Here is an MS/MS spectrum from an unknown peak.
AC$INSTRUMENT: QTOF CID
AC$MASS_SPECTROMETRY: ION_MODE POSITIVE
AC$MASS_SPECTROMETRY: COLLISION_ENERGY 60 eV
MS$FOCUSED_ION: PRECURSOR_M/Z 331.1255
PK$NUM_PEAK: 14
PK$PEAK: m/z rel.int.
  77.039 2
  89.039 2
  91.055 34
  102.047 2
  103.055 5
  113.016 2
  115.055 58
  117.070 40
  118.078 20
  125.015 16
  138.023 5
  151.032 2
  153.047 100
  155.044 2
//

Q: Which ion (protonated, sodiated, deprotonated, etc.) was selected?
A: [M+H]+
Q: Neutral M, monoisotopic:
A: 330.1169
Q: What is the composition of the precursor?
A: C15H24ClN2O2S+
Q: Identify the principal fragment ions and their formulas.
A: 153.047 C9H10Cl+, 138.023 C8H7Cl+, 125.015 C7H6Cl+, 118.078 C9H10+, 117.070 C9H9+, 115.055 C9H7+, 103.055 C8H7+, 91.055 C7H7+
Q: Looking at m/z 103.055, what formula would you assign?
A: C8H7+
Q: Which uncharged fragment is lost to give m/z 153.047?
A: C6H14N2O2S
Q: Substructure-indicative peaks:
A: 125.015 = chlorobenzyl; 91.055 = benzyl/tropylium
Q: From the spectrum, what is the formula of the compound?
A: C15H23ClN2O2S
Q: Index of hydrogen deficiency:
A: 5
Q: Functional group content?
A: tertiary amine; sulfonamide; benzene ring; pyrrolidine; aryl chloride
Q: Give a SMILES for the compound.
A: CCNS(=O)(=O)C1CCN(Cc2c(C)cc(Cl)cc2C)C1
